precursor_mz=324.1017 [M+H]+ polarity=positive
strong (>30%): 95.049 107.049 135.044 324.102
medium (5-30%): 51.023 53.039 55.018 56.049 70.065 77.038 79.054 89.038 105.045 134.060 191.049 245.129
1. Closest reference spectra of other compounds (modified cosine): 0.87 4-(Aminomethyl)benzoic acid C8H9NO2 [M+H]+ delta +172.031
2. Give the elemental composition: C14H17N3O4S
3. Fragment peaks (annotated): 135.044 C8H7O2+, 134.060 C8H8NO+, 107.049 C7H7O+, 95.049 C6H7O+, 79.054 C6H7+
4. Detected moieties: carboxylic acid; sulfonamide; benzene ring; imidazole
5. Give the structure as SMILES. CCn1cc(S(=O)(=O)NCc2ccc(C(=O)O)cc2)nc1C
6. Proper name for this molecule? 4-[(1-ethyl-2-methyl-1H-imidazole-4-sulfonamido)methyl]benzoic acid
7. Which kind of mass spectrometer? Orbitrap ID-X, MSn scans merged into one pseudo-MS2
8. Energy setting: stepped or merged NCE 20/30/40/60
